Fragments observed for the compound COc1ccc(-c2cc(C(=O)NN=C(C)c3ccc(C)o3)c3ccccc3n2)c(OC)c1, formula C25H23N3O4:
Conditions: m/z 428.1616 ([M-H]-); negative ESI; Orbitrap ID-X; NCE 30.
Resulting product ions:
strong (>30%): 285.0317 344.0142
medium (5-30%): 163.0500 264.1026 386.1487 428.1587
